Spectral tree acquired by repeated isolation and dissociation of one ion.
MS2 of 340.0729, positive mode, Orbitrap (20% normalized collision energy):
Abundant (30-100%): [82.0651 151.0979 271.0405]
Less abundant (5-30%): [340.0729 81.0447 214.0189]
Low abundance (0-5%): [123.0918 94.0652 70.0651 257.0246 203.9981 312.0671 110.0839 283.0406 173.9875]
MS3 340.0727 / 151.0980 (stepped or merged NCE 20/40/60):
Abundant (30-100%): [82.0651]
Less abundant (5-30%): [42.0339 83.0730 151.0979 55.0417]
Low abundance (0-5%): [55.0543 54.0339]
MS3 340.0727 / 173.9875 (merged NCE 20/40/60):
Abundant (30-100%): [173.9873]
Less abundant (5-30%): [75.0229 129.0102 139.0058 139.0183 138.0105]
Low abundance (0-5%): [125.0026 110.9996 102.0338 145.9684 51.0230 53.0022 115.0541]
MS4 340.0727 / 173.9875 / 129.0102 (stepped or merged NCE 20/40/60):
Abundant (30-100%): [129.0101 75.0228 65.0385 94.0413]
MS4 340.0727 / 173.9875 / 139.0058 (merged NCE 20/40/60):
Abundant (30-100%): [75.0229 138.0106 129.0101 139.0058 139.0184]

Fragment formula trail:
C14H16Cl2N5O+, minus C7H5Cl2NO gives C7H11N4+
C14H16Cl2N5O+, minus C7H10N4O gives C7H6Cl2N+
adduct	[M+H]+
formula	C14H15Cl2N5O
smiles	c1cn(C2CCN(CC(=O)Nc3ccc(Cl)cc3Cl)C2)nn1
